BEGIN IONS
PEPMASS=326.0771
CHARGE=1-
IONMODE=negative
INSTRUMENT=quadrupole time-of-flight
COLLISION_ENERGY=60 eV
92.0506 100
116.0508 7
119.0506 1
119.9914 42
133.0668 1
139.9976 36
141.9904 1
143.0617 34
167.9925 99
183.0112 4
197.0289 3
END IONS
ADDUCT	[M-H]-
PRECURSOR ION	C17H13FN3OS-
FORMULA	C17H14FN3OS
SMILES	CSc1ccc(NC(=O)c2ccn(-c3ccccc3)n2)cc1F
